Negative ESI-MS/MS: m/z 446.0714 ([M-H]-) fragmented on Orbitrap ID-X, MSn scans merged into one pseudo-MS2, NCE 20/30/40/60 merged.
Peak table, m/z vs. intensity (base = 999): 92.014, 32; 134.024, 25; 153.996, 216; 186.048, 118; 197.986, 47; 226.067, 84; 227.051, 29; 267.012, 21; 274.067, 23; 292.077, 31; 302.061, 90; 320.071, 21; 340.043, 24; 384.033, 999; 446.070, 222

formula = C21H18FNO7S
groups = ester; phenol; alcohol; aniline nitrogen; sulfonamide; benzene ring; aryl fluoride
smiles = O=C(OCCO)c1ccc(NS(=O)(=O)c2cccc(-c3cc(F)ccc3O)c2)cc1O
